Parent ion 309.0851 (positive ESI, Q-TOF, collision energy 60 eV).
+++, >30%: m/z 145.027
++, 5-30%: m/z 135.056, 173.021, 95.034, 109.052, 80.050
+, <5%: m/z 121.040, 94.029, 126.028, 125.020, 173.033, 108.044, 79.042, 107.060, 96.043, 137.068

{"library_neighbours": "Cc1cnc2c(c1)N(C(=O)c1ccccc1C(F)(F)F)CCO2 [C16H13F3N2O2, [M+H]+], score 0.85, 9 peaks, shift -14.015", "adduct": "[M+H]+", "candidate_formulas": "C11H17ClN2O6 (+1.0 ppm), C15H11F3N2O2 (+1.8 ppm), C9H14ClFN6O3 (-7.0 ppm); 68 CHNOPSFCl formulas within 10 ppm", "formula": "C15H11F3N2O2", "smiles": "O=C(c1ccc(C(F)(F)F)cc1)N1CCOc2ccncc21", "name": "4-[4-(trifluoromethyl)benzoyl]-2H,3H,4H-pyrido[4,3-b][1,4]oxazine"}
